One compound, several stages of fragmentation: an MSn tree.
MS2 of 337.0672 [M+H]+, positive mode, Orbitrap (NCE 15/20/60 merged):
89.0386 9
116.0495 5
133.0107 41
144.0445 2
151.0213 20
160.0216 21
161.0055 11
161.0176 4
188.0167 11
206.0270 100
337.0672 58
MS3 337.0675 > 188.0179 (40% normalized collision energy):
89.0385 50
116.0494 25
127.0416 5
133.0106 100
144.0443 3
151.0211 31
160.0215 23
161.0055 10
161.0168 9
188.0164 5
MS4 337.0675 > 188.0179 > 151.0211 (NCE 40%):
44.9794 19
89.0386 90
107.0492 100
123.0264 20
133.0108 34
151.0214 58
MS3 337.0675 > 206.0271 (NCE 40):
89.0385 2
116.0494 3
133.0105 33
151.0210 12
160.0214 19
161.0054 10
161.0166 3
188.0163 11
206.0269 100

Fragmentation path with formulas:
C15H17N2O3S2+ -(C5H11NO2S)-> C10H6NOS+
{"formula": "C15H16N2O3S2", "smiles": "CS(=O)(=O)C1CCN(C(=O)c2ncsc2-c2ccccc2)C1"}
